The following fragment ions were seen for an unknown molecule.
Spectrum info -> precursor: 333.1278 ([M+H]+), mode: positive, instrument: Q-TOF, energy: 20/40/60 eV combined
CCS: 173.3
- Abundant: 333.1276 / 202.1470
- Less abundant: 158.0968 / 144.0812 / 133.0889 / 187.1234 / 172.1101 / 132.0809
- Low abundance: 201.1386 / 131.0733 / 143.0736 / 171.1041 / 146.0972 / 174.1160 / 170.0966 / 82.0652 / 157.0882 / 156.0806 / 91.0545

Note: [M+H]+ assumed; M = 333.1278 - 1.0073 = 332.1205 Da.
formula_candidates=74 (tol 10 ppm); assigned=C17H20N2O3S; error=+3.2 ppm; rdbe=9
Explaining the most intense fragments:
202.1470 C13H18N2+, loss of C4H3O3S
187.1234 C12H15N2+, loss of C5H6O3S
172.1101 C12H14N+, loss of C5H7NO3S
158.0968 C11H12N+, loss of C6H9NO3S
144.0812 C10H10N+, loss of C7H11NO3S
133.0889 C9H11N+, loss of C8H10NO3S
132.0809 C9H10N+, loss of C8H11NO3S
Structural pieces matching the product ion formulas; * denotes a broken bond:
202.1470 *N1c2ccc(C)cc2C2CN(C)CCC21
Structure: c1(S(=O)(=O)N2c3ccc(C)cc3C3CN(C)CCC32)ccco1 (C17H20N2O3S).
